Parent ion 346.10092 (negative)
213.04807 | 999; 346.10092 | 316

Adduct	[M-H]-
Candidate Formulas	C17H15F2N3O3 (+0.1 ppm), C12H21N5O3S2 (-1.1 ppm), C11H17N5O8 (+1.4 ppm), C20H17N3OS (-3.0 ppm); 42 CHNOPSFCl formulas within 5 ppm
Formula	C20H17N3OS
Smiles	Cc1ccccc1NC(=O)c1cc2c(C)nn(-c3ccccc3)c2s1
Name	3-methyl-N-(2-methylphenyl)-1-phenyl-1H-thieno[2,3-c]pyrazole-5-carboxamide
Instrument	Orbitrap ID-X
Collision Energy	20% (normalized)
